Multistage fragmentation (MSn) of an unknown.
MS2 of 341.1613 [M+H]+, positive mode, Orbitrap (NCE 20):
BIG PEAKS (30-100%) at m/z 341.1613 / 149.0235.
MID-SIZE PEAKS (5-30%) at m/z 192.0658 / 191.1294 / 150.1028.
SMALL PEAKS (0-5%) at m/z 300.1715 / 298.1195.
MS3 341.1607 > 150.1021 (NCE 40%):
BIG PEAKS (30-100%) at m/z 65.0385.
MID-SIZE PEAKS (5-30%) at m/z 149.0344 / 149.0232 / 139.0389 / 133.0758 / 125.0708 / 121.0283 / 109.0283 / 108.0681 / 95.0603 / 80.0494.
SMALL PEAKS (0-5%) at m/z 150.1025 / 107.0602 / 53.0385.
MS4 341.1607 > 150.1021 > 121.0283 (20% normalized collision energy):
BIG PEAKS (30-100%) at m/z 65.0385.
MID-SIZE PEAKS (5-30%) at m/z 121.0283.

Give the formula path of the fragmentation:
C18H21N4O3+ -(C10H9NO3)-> C8H12N3+
FORMULA	C18H20N4O3
SMILES	C1CN(Cc2ncc(C)cn2)CCN1C(=O)c1ccc2c(c1)OCO2
